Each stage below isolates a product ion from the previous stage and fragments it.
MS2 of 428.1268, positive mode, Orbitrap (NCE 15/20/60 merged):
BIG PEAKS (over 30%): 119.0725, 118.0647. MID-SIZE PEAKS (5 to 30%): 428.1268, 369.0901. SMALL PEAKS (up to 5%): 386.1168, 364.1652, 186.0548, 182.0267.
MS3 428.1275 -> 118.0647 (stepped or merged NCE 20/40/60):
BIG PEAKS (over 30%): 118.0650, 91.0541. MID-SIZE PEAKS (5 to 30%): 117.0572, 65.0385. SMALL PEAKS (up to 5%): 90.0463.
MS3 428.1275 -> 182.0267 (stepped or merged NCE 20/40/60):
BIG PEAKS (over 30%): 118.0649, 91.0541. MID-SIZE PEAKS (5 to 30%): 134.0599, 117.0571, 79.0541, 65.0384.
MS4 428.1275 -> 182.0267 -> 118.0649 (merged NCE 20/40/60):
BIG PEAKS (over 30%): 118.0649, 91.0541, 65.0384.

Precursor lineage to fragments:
C21H22N3O5S+ -(C13H14N2O5S)-> C8H8N+
C21H22N3O5S+ -(C13H14N2O3)-> C8H8NO2S+ -(O2S)-> C8H8N+
- PRECURSOR_TYPE: [M+H]+
- What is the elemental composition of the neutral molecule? C21H21N3O5S
- Enter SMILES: COc1ccc(-c2c(C)noc2NC(C)=O)cc1S(=O)(=O)N1CCc2ccccc21
- Name: N-{4-[3-(2,3-DIHYDRO-1H-INDOLE-1-SULFONYL)-4-METHOXYPHENYL]-3-METHYL-1,2-OXAZOL-5-YL}ACETAMIDE
